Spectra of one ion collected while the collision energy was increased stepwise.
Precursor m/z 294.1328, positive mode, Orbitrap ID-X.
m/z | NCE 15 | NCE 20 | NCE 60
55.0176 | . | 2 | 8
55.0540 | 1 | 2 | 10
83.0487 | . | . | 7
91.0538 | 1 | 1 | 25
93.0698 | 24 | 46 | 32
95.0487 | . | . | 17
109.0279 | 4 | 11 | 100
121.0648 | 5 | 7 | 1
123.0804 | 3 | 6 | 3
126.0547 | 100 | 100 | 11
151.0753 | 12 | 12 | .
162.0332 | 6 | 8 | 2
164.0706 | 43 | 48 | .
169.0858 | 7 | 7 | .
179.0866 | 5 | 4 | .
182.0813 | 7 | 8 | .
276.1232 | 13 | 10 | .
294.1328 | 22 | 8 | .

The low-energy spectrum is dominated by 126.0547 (C6H8NO2+), the high-energy spectrum by 109.0279 (C6H5O2+).
{"adduct": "[M+H]+", "formula": "C15H19NO5", "smiles": "Cc1coc(C(=O)NC2CCOC3(C2)CC(C(=O)O)C3)c1"}
